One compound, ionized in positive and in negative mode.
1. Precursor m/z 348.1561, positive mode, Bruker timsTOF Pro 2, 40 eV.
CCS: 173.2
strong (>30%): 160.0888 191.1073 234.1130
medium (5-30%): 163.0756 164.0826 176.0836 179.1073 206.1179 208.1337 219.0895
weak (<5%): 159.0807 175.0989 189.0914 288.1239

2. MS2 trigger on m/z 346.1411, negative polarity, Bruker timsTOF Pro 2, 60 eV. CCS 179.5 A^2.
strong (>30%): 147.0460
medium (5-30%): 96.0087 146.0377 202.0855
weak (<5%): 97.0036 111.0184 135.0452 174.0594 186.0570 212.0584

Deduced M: 347.1488 from 348.1561 as [M+H]+; 347.1484 from 346.1411 as [M-H]-.
What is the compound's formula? C17H21N3O5. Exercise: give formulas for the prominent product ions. from the [M-H]- precursor, 202.0855 C12H12NO2-; 147.0460 C9H7O2-; 97.0036 C3HN2O2-; 96.0087 C4H2NO2-. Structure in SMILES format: COc1cc2c(cc1OC)CCN(C(=O)CC1NC(=O)NC1=O)CC2.
